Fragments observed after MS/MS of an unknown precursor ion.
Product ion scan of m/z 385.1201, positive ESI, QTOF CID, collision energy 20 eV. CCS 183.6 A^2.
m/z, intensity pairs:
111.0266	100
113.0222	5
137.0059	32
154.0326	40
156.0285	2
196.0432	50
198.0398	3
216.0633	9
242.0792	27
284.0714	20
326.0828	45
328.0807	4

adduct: [M+H]+
formula: C18H19F3N2O2S
smiles: CC(=O)NC(CC(=O)Nc1cccc(CCC(F)(F)F)c1)c1cccs1
